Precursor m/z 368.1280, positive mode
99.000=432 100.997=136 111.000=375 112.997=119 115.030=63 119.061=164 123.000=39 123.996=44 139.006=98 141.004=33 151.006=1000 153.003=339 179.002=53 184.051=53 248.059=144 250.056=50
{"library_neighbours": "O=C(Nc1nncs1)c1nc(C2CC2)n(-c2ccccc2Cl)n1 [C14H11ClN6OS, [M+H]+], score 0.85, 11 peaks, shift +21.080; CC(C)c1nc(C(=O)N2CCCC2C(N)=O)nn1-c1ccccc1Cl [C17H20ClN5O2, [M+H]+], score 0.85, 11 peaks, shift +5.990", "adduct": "[M+H]+", "formula": "C19H18ClN5O", "smiles": "CCCc1nc(C(=O)N2CCc3cnccc32)nn1-c1ccccc1Cl", "name": "1-(2-chlorophenyl)-5-propyl-3-{1H,2H,3H-pyrrolo[3,2-c]pyridine-1-carbonyl}-1H-1,2,4-triazole", "instrument": "Bruker timsTOF Pro 2", "collision_energy": "60 eV", "ccs": "193.8"}
